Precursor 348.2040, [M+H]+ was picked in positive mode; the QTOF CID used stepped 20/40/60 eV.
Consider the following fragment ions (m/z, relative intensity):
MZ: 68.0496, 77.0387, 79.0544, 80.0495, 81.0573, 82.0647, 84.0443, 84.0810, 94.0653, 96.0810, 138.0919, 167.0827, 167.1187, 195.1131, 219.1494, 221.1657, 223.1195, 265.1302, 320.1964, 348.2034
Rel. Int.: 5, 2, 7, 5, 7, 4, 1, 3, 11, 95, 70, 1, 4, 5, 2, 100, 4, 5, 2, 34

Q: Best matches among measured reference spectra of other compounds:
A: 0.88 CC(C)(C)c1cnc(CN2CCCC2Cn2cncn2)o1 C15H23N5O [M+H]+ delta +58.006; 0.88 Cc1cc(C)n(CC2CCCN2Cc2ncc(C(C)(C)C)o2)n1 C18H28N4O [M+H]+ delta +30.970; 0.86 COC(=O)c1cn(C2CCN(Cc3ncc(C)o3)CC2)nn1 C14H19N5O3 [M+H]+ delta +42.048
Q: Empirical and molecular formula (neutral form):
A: C17H25N5O3
Q: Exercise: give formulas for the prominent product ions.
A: 221.1657 C13H21N2O+; 138.0919 C8H12NO+; 96.0810 C6H10N+; 94.0653 C6H8N+; 81.0573 C5H7N+; 80.0495 C5H6N+; 79.0544 C6H7+; 68.0496 C4H6N+
Q: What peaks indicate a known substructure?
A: 84.0810 = tetrahydropyridinium (piperidine type)
Q: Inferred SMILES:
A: COC(=O)c1cn(C2CCN(Cc3ncc(C(C)(C)C)o3)CC2)nn1
